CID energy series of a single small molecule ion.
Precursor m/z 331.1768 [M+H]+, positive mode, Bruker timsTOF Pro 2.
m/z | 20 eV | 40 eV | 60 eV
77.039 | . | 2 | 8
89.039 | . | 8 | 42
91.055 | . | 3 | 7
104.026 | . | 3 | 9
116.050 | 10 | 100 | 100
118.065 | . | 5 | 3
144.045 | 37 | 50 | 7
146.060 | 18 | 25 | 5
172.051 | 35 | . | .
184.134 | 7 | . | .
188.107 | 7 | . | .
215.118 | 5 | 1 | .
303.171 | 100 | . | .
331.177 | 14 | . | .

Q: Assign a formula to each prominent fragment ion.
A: 172.051 C9H6N3O+; 146.060 C9H8NO+; 144.045 C9H6NO+; 116.050 C8H6N+; 89.039 C7H5+
Q: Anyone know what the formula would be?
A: C17H22N4O3
Q: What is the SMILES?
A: COCC1CN(C(=O)c2ccccc2-n2ccnn2)CC(C)(C)O1
